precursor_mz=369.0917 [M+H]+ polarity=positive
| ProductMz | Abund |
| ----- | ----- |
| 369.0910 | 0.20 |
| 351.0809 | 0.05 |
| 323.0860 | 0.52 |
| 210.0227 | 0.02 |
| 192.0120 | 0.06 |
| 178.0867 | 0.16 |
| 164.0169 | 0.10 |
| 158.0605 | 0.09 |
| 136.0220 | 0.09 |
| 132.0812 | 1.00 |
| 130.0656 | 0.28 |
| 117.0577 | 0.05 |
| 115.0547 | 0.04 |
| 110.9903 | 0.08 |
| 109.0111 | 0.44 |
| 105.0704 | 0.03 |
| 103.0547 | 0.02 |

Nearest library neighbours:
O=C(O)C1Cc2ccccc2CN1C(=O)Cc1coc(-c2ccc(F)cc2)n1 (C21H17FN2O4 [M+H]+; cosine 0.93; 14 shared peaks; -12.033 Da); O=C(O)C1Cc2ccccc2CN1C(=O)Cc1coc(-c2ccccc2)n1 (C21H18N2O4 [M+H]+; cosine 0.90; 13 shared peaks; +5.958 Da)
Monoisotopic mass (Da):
368.0831
Possible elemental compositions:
C19H16N2O4S (+3.7 ppm), C18H18ClFO5 (+4.7 ppm), C19H17ClN4S (-4.9 ppm), C12H18F6N2S2 (+7.8 ppm); 153 CHNOPSFCl formulas within 10 ppm
Write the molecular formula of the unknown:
C19H16N2O4S
Formula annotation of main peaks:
323.0860 C18H15N2O2S+; 132.0812 C9H10N+; 130.0656 C9H8N+
Losses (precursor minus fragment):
CH2O2 (formic acid (or H2O + CO)) to 323.0860
Detected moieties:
carboxylic acid; amide; benzene ring; thiophene
Top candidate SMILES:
O=C(O)C1Cc2ccccc2CN1C(=O)Cc1coc(-c2cccs2)n1
Instrument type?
Bruker timsTOF Pro 2
CE:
stepped 20/40/60 eV
CCS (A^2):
181.1
